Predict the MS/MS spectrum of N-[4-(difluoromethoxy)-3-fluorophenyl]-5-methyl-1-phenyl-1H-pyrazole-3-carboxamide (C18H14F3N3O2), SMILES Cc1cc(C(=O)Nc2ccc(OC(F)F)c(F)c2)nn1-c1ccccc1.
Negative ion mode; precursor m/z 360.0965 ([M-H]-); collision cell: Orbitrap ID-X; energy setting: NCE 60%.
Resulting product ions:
|Peak m/z|height|
|---|---|
|64.0192|27|
|92.0506|100|
|116.0511|9|
|157.0773|25|
